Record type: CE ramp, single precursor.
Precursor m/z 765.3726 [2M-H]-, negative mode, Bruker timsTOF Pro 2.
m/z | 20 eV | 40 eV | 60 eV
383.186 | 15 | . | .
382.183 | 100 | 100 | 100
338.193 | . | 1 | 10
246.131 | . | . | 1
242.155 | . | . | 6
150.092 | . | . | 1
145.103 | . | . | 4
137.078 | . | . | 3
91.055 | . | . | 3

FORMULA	C23H26FNO3
SMILES	CC(C)(C(=O)N1CCC(Cc2ccccc2C(=O)O)CC1)c1ccc(F)cc1
